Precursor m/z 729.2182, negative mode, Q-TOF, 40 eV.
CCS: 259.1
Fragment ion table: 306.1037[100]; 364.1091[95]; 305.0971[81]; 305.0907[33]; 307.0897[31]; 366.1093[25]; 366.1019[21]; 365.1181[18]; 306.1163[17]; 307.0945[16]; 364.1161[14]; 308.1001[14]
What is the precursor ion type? [2M-H]-. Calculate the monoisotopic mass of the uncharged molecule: 365.1142. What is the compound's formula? C17H20ClN3O4. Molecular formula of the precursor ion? C34H39Cl2N6O8-. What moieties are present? carboxylic acid; amide; benzene ring; pyrazole; aryl chloride. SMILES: CCC(CC)n1nccc1C(=O)Nc1ccc(OCC(=O)O)c(Cl)c1.
